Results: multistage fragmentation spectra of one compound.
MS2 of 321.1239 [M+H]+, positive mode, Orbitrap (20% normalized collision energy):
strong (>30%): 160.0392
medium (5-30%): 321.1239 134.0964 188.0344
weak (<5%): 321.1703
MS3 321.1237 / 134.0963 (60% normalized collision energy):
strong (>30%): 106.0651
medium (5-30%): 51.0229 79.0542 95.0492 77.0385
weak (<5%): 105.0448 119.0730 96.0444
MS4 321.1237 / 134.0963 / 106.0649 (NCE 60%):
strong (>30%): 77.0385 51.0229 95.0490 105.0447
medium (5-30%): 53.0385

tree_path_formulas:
C19H17N2O3+, minus C10H5NO3 gives C9H12N+, minus C2H4 gives C7H8N+
{"formula": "C19H16N2O3", "smiles": "c1ccc2c(c1)C(=O)N(CC(=O)N1CCCc3ccccc31)C2=O"}
